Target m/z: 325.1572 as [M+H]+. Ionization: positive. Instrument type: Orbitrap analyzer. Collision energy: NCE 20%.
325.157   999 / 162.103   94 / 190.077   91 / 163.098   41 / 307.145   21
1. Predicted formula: C17H17FN6
2. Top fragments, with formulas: 190.077 C10H9FN3+; 163.098 C8H11N4+; 162.103 C9H12N3+
3. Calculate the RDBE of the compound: 12
4. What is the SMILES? c1(N2CCN(c3ncnc4cc(F)ccc34)CC2)nccc(C)n1
